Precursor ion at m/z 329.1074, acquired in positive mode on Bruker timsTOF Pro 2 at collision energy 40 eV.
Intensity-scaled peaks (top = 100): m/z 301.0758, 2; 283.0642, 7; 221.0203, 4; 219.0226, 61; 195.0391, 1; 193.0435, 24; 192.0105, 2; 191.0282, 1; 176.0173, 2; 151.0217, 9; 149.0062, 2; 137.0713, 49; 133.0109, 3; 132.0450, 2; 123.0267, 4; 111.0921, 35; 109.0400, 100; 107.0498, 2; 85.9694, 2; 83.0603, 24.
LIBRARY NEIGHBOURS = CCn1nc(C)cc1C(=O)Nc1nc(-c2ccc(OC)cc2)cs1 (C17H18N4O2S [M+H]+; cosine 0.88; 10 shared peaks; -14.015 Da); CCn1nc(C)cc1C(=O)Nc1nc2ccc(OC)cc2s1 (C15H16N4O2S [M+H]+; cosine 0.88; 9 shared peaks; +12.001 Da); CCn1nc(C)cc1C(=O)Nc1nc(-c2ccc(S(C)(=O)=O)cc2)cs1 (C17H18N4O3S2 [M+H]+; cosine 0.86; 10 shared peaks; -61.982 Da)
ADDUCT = [M+H]+
FORMULA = C16H16N4O2S
RDBE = 11
SMILES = CCn1nc(C)cc1C(=O)Nc1nc(-c2cccc(O)c2)cs1
